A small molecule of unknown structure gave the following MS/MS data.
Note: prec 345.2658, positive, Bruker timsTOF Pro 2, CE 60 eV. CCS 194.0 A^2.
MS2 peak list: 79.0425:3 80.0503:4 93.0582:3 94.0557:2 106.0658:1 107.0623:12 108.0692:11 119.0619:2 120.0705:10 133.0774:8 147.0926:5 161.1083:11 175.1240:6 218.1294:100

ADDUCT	[M+H]+
FORMULA	C20H32N4O
SMILES	CC(C)N(CC1CCC1)C(=O)NCC1CCN(c2ccncc2)CC1
